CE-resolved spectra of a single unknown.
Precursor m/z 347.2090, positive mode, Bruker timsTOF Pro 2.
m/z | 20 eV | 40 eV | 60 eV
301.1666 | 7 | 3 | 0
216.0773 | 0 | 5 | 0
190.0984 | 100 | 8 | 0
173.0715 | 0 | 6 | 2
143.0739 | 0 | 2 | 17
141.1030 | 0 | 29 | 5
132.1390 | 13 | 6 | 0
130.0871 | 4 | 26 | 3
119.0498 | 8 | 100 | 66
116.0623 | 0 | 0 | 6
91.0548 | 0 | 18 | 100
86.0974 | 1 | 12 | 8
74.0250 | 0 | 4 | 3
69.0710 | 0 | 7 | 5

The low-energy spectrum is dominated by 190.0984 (C10H12N3O+), the high-energy spectrum by 91.0548 (C7H7+).
adduct	[M+H]+
formula	C18H26N4O3
smiles	CCOCC(NC(=O)NCc1noc(-c2ccccc2C)n1)C(C)C
